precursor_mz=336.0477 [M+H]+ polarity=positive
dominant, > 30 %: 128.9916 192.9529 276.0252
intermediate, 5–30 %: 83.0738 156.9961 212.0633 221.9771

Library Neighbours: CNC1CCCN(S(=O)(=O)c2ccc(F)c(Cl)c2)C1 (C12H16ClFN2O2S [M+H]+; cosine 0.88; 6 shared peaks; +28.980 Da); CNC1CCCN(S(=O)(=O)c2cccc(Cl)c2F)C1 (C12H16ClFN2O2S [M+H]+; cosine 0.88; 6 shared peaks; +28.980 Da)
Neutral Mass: 335.0394
Candidate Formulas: C13H15ClFNO4S (+3.0 ppm), C9H5F4N7O3 (+4.2 ppm), C9H11FN5O6P (-8.0 ppm), C13H12ClF2NO5 (+9.6 ppm); 96 CHNOPSFCl formulas within 10 ppm
Formula: C13H15ClFNO4S
Fragments: 276.0252 C11H12ClFNO2S+; 192.9529 C6H3ClFO2S+; 128.9916 C6H3ClF+
Neutral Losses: C2H4O2 (acetic acid) to 276.0252
Smiles: N1(S(=O)(=O)c2cc(F)cc(Cl)c2)CCCCC1CC(=O)O
Name: 2-[1-(3-chloro-5-fluorobenzenesulfonyl)piperidin-2-yl]acetic acid
Instrument: Bruker timsTOF Pro 2
Collision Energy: 40 eV
